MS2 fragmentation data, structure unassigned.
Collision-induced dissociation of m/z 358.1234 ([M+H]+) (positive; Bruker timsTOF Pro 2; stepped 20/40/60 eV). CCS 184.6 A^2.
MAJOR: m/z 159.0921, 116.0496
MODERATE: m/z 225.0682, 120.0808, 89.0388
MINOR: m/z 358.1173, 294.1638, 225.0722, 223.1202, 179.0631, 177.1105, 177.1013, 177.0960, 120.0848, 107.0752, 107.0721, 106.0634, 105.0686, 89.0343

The [M+H]+ assignment implies a neutral mass of 358.1234 - 1.0073 = 357.1161 Da.
Within 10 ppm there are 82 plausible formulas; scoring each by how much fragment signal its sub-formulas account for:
C15H20FN3O4S +0.8 ppm, 99%
C11H19N9OS2 +2.0 ppm, 98%
C18H19N3O3S +4.0 ppm, 99%
NOTE: C18H19N3O3S and C15H20FN3O4S tie on coverage -> reporting C18H19N3O3S (+4.0 ppm, RDBE 11)
The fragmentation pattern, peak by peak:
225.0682 C10H13N2O2S+, loss of C8H7NO
159.0921 C10H11N2+, loss of C8H9NO3S
120.0808 C8H10N+, loss of C10H10N2O3S
116.0496 C8H6N+, loss of C10H14N2O3S
89.0388 C7H5+, loss of C11H15N3O3S
Bond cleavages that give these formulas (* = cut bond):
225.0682 *CN(C)S(=O)(=O)Cc1ccc(C#N)cc1
116.0496 *Cc1ccc(C#N)cc1
89.0388 *c1ccccc1C
Conclusion: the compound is Cc1ccccc1NC(=O)CN(C)S(=O)(=O)Cc1ccc(C#N)cc1, formula C18H19N3O3S.
